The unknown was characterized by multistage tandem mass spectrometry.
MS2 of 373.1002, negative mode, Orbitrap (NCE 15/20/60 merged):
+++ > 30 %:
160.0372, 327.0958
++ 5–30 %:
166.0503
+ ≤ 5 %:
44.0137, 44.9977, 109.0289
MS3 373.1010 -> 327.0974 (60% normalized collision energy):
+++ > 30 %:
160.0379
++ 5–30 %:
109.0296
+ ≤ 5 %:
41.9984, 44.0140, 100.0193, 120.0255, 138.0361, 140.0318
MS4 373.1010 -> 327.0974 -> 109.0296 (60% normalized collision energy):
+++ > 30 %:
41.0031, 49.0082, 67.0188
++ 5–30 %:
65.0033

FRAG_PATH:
C16H16F3N2O5- -(CH2O2)-> C15H14F3N2O3- -(C9H9F3N2O)-> C6H5O2-
adduct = [M+HCOO]-
formula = C15H15F3N2O3
smiles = C(=O)(NCCC(O)c1ccco1)Nc1ccc(C(F)(F)F)cc1
